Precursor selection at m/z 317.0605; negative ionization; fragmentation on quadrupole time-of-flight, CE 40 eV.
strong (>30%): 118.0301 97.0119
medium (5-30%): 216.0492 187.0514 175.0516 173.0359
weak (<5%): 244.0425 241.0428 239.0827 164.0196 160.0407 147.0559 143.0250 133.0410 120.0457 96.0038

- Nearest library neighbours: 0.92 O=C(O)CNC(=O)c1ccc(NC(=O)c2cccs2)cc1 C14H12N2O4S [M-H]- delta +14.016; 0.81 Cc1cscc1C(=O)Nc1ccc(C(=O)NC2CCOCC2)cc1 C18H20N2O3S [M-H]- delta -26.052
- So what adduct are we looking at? [M-H]-
- Formulas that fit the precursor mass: C15H14N2O4S (+1.1 ppm), C8H20ClN4O3PS (-1.4 ppm), C11H10N8O2S (+9.5 ppm); 77 CHNOPSFCl formulas within 10 ppm
- From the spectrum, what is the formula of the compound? C15H14N2O4S
- Peak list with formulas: 216.0492 C12H10NOS-, 187.0514 C10H7N2O2-, 175.0516 C9H7N2O2-, 173.0359 C9H5N2O2-, 118.0301 C7H4NO-, 97.0119 C5H5S-
- Unsaturation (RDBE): 10
- Tentative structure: N(C(=O)c1cc(C)cs1)c1ccc(C(=O)NCC(=O)O)cc1
- Compound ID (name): 2-{[4-(4-methylthiophene-2-amido)phenyl]formamido}acetic acid
